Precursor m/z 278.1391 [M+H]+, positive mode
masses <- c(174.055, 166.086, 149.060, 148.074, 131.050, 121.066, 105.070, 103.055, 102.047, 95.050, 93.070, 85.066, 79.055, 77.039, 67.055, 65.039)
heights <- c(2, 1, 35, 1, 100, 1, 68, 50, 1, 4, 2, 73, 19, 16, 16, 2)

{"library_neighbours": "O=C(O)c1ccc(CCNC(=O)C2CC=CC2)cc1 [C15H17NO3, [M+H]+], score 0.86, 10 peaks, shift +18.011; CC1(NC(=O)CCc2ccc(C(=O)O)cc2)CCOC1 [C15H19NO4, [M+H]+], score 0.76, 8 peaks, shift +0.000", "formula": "C15H19NO4", "precursor_ion": "C15H20NO4+", "fragments": "149.060 C9H9O2+, 131.050 C9H7O+, 105.070 C8H9+, 103.055 C8H7+, 85.066 C5H9O+, 79.055 C6H7+, 77.039 C6H5+, 67.055 C5H7+", "diagnostic_ions": "77.039 = phenyl", "smiles": "CC1CCC(C(=O)NCCc2ccc(C(=O)O)cc2)O1", "instrument": "Bruker timsTOF Pro 2", "collision_energy": "40 eV", "ccs": "165.9"}
